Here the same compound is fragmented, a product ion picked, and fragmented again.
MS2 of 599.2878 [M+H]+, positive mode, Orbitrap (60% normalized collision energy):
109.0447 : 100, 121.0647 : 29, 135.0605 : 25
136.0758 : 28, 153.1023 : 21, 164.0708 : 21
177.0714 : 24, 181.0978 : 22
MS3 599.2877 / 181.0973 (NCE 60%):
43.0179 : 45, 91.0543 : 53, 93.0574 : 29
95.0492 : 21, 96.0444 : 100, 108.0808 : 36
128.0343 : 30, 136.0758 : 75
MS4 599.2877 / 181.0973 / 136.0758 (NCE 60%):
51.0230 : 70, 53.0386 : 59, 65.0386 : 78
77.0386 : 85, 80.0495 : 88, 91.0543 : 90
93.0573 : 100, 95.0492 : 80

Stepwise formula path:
C31H40FN4O7+, minus C22H27FN2O5 gives C9H13N2O2+, minus CH3NO gives C8H10NO+
Based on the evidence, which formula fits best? C31H39FN4O7. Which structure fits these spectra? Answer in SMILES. CCOC(=O)C=CC(CC1CCNC1=O)NC(=O)C(CC(=O)C(NC(=O)c1cc(C)on1)C(C)C)Cc1ccc(F)cc1. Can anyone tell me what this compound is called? Rupintrivir.
